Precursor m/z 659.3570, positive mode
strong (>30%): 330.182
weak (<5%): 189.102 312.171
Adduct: [2M+H]+
Composition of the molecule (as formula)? C18H23N3O3
Main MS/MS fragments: 330.182 C18H24N3O3+; 189.102 C11H13N2O+
Structure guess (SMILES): Cc1ccc(-c2cc(CNC(=O)NC3CCC(O)CC3)on2)cc1
Annotated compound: 1-(4-hydroxycyclohexyl)-3-{[3-(4-methylphenyl)-1,2-oxazol-5-yl]methyl}urea
Instrument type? Bruker timsTOF Pro 2
Energy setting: 20 eV
CCS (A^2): 269.0
